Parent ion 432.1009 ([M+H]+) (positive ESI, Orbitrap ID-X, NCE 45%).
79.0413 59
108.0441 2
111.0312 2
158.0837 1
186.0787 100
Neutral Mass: 431.0940
Formula: C23H17N3O4S
Precursor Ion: C23H18N3O4S+
Smiles: CN1C(=O)c2cccc3c(S(=O)(=O)Nc4ccc(Oc5ccncc5)cc4)ccc1c23
